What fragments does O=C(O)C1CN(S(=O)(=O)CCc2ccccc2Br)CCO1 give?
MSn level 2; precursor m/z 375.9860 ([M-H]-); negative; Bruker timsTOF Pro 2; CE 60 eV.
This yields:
130.051 999 C5H8NO3-
78.919 64 Br-
75.987 442 CH2NOS-
64.971 162 HO2S-
Ion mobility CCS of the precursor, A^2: 170.4
